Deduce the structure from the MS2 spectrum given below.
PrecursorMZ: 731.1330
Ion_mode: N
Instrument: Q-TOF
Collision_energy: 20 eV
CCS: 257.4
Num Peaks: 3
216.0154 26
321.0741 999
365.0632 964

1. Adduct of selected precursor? [2M-H]-
2. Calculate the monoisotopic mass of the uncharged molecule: 366.0708
3. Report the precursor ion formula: C32H35N4O8S4-
4. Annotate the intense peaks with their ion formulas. 365.0632 C16H17N2O4S2-
5. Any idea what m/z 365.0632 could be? C16H17N2O4S2-
6. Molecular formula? C16H18N2O4S2
7. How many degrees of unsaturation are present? 9
8. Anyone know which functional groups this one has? carboxylic acid, sulfonamide, pyridine, thiophene
9. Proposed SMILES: Cc1ccc(CN(CC2CC2)S(=O)(=O)c2csc(C(=O)O)c2)cn1
10. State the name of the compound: 4-[(cyclopropylmethyl)[(6-methylpyridin-3-yl)methyl]sulfamoyl]thiophene-2-carboxylic acid
